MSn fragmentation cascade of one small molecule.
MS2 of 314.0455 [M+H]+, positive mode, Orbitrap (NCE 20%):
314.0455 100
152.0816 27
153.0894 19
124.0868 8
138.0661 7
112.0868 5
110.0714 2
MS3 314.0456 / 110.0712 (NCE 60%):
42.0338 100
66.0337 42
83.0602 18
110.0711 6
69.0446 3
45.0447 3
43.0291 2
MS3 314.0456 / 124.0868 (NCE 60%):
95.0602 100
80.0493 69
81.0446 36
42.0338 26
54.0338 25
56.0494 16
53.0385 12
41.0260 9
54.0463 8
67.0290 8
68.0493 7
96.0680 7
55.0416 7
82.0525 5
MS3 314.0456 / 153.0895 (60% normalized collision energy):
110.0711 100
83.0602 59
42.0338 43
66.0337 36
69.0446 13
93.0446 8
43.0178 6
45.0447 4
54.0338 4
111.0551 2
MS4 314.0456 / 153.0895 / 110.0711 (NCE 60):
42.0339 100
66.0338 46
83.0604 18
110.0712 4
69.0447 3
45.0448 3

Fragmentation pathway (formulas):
C13H14Cl2N3O2+, minus C8H6Cl2O2 gives C5H8N3+
C13H14Cl2N3O2+, minus C7H4Cl2O2 gives C6H10N3+
C13H14Cl2N3O2+, minus C6H3Cl2O gives C7H11N3O+, minus C2H3O gives C5H8N3+
- Neutral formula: C13H13Cl2N3O2
- Structure, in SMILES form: Cc1cc(NC(=O)COc2ccc(Cl)cc2Cl)n(C)n1
